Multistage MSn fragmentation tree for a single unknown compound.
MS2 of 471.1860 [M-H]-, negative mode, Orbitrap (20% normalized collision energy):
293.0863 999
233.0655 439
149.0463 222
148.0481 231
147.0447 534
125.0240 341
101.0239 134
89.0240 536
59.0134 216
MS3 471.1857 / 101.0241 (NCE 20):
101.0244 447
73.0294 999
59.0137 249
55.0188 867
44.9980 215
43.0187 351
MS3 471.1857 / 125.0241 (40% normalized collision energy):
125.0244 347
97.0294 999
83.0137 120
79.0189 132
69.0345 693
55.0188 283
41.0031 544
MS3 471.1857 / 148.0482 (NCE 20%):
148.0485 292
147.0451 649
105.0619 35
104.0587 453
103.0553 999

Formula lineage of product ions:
C22H31O11-, minus C18H26O8 gives C4H5O3-
C22H31O11-, minus C16H26O8 gives C6H5O3-
Give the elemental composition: C22H32O11. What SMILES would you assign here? CC(C)=CCc1cc(OC2OC(COC3OCC(O)(CO)C3O)C(O)C(O)C2O)ccc1O.
